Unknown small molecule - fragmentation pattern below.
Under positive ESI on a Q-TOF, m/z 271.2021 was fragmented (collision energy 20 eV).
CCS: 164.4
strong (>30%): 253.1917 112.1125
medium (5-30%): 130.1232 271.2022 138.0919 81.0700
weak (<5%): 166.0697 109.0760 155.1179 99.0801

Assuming [M+H]+, what neutral mass results? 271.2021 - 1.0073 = 270.1948 Da.
Tolerance 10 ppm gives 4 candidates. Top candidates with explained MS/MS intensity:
C14H26N2O3 +1.8 ppm, 97%
C12H23FN6 -7.4 ppm, 39%
C7H23FN8O2 +7.5 ppm, 16%
C14H26F4 -8.3 ppm, 0%
Discriminating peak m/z 253.1917: C14H26N2O3 explains as C14H25N2O2+; C12H23FN6 has no candidate.
The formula C14H26N2O3 best accounts for the observed fragments, at +1.8 ppm and RDBE 3.
Fragment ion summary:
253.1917 C14H25N2O2+, loss of water (H2O)
138.0919 C8H12NO+, loss of C6H15NO2
130.1232 C7H16NO+, loss of C7H11NO2
112.1125 C7H14N+, loss of C7H13NO3
81.0700 C6H9+, loss of C8H18N2O3
Substructures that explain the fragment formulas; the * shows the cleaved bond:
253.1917 *C1(CN(C)C(=O)NC2CCCOCC2)CCCC1
138.0919 *C(=O)N(C)CC1(*)CCCC1
130.1232 *N(C)CC1(O)CCCC1
112.1125 *N(C)CC1(*)CCCC1
Final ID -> CN(CC1(O)CCCC1)C(=O)NC1CCCOCC1 | C14H26N2O3
